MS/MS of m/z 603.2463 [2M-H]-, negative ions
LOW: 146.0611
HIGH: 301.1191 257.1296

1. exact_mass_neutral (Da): 302.1267
2. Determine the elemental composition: C16H18N2O4
3. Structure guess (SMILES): O=C1CCc2cc(C(=O)N3CCCC(C(=O)O)C3)ccc2N1
4. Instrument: Bruker timsTOF Pro 2
5. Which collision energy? 40 eV
6. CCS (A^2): 231.8
